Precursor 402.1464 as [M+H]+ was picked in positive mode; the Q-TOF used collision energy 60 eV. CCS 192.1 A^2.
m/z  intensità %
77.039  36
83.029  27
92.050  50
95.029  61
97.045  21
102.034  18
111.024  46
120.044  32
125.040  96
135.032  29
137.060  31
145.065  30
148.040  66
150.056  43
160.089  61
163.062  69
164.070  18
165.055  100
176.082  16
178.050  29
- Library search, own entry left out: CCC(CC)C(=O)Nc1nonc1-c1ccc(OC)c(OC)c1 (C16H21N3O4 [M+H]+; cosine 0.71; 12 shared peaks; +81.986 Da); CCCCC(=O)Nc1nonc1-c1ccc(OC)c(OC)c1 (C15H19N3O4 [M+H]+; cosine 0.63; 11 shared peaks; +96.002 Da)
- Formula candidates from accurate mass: C16H16F5N7 (+1.0 ppm), C20H20FN3O5 (+1.1 ppm), C19H25ClFNO5 (-3.5 ppm), C13H29ClN5O3PS (-6.5 ppm), C12H21F2N5O8 (+8.2 ppm); 138 CHNOPSFCl formulas within 10 ppm
- Which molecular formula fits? C20H20FN3O5
- Any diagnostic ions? 77.039 = phenyl
- Functional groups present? amide, methoxy, benzene ring, aryl fluoride
- Inferred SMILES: CCC(Oc1ccc(F)cc1)C(=O)Nc1nonc1-c1ccc(OC)c(OC)c1
